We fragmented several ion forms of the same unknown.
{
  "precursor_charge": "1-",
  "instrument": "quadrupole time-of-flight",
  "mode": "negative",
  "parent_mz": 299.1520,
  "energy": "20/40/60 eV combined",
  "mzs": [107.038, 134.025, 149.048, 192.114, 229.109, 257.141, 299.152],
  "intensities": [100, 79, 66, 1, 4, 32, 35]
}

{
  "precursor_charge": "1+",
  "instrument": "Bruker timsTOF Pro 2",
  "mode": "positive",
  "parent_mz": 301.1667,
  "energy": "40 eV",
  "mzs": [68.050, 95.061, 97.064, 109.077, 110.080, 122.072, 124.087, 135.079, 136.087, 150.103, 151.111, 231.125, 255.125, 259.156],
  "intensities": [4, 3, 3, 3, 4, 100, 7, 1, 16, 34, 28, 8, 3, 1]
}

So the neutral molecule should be 300.1593 from 299.1520 as [M-H]-; 300.1594 from 301.1667 as [M+H]+.
1. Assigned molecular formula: C16H20N4O2
2. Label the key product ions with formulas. from the [M+H]+ precursor, 231.125 C12H15N4O+, 150.103 C8H12N3+, 136.087 C7H10N3+, 124.087 C6H10N3+, 122.072 C6H8N3+
3. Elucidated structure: CC(=O)Nc1ccccc1OCc1nnc(C2CCC2)n1C
